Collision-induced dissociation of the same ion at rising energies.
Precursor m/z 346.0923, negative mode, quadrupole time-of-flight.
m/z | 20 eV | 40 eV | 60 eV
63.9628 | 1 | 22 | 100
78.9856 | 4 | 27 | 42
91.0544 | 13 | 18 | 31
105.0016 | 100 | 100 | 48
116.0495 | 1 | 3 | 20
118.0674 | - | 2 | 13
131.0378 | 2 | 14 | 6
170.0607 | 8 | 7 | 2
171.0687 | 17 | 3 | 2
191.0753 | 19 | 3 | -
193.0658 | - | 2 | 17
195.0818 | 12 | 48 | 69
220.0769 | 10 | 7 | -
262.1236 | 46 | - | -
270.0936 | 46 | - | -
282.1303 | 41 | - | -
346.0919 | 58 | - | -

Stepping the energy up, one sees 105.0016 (C3H5O2S-) lose its lead to 63.9628 (O2S-).
Adduct: [M-H]-
Fragments: 282.1303 C18H17FNO-, 262.1236 C18H16NO-, 171.0687 C11H9NO-, 131.0378 C8H5NO-, 116.0495 C8H6N-, 105.0016 C3H5O2S-, 91.0544 C7H7-, 78.9856 CH3O2S-
Formula: C18H18FNO3S
Smiles: O=C(NC(Cc1ccccc1)c1ccccc1F)C1CCS1(=O)=O
